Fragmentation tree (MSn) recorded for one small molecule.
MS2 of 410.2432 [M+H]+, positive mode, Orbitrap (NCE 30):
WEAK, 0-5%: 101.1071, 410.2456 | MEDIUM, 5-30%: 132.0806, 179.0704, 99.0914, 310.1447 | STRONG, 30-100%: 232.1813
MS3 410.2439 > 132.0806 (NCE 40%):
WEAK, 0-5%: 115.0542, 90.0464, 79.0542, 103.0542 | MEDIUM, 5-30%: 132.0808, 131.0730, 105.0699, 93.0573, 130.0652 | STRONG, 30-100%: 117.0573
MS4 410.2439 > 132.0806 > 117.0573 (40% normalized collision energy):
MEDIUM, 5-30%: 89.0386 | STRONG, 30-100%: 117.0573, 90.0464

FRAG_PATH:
C24H32N3O3+ -(C15H22N2O3)-> C9H10N+ -(CH3)-> C8H7N+
formula	C24H31N3O3
class	Benzoic acids and derivatives
smiles	CC(C)c1cc(C(=O)N2Cc3ccc(CN4CCN(C)CC4)cc3C2)c(O)cc1O
name	Onalespib
